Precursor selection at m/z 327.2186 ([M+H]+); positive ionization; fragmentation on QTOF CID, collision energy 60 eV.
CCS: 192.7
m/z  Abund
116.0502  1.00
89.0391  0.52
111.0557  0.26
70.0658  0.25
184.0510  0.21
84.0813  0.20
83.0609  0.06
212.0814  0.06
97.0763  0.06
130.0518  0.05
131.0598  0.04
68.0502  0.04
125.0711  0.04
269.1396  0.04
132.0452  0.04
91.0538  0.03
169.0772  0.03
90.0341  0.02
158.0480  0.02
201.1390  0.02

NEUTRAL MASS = 326.2107
PRECURSOR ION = C19H27N4O+
FRAGMENTS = 184.0510 C10H6N3O+, 116.0502 C8H6N+, 111.0557 C5H7N2O+, 89.0391 C7H5+, 70.0658 C4H8N+
DIAGNOSTIC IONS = 84.0813 = tetrahydropyridinium (piperidine type)
FORMULA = C19H26N4O
RDBE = 9
GROUPS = tertiary amine, benzene ring, piperidine
SMILES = CN(C)C1(c2nc(-c3cccc(CN4CCCCC4)c3)no2)CC1
